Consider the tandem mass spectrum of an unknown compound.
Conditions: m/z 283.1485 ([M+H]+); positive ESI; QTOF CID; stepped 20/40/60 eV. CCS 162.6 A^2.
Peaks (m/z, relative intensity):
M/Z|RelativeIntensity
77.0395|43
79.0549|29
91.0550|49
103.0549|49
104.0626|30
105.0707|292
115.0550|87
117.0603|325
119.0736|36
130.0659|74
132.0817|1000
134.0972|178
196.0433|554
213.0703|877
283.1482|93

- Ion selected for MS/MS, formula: C14H23N2O2S+
- Fragment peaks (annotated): 213.0703 C9H13N2O2S+; 196.0433 C9H10NO2S+; 134.0972 C9H12N+; 132.0817 C9H10N+; 130.0659 C9H8N+; 115.0550 C9H7+; 105.0707 C8H9+; 103.0549 C8H7+
- Fragment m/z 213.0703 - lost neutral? C5H10
- Which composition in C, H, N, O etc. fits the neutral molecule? C14H22N2O2S
- Determine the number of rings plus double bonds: 5
- Does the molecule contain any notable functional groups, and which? sulfonamide; benzene ring
- Predicted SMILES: CC(C)C(C)NS(=O)(=O)N1CCc2ccccc2C1
